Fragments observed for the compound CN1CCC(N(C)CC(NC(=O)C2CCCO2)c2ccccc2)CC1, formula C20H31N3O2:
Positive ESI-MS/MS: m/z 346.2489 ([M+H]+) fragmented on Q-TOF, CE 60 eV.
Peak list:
msms = [(69.0702, 0.03), (70.0653, 0.42), (71.0493, 0.10), (82.0652, 0.04), (83.0733, 0.06), (96.0809, 0.10), (98.0968, 1.00), (103.0543, 0.11), (119.0739, 0.02), (120.0812, 0.14)]
